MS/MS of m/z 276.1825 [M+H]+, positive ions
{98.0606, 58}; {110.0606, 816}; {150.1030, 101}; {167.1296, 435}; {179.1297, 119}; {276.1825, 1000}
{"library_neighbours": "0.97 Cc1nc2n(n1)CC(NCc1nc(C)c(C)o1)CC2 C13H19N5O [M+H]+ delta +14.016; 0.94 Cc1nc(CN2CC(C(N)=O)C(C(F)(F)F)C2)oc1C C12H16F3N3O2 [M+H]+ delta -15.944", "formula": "C14H21N5O", "fragments": "179.1297 C9H15N4+; 167.1296 C8H15N4+; 110.0606 C6H8NO+", "name": "N-[(4,5-dimethyl-1,3-oxazol-2-yl)methyl]-2-ethyl-5H,6H,7H,8H-[1,2,4]triazolo[1,5-a]pyridin-6-amine", "smiles": "CCc1nc2n(n1)CC(NCc1nc(C)c(C)o1)CC2", "instrument": "Bruker timsTOF Pro 2", "collision_energy": "20 eV", "ccs": "170.2"}
